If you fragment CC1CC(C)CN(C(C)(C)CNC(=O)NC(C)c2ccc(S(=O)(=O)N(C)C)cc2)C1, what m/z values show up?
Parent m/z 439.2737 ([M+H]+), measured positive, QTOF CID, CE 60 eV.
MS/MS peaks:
major (30-100%): 148.1127 [C10H14N+]; 72.0809 [C4H10N+]; 114.1281 [C7H16N+]
moderate (5-30%): 115.0869 [C5H11N2O+]; 133.0888
minor (0-5%): 92.0167 [C2H6NOS+]; 97.1013 [C7H13+]; 120.0809 [C8H10N+]
